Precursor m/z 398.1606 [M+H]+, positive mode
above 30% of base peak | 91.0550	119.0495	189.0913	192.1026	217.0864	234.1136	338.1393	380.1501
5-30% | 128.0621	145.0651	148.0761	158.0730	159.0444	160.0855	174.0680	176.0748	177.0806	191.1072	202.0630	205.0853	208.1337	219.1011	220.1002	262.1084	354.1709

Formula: C22H23NO6
Precursor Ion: C22H24NO6+
Smiles: C1(CC(=O)O)c2cc(OC)c(OC)cc2CCN1C(=O)C1Cc2ccccc2O1
Instrument: Bruker timsTOF Pro 2
Collision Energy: stepped 20/40/60 eV
Ccs: 197.4
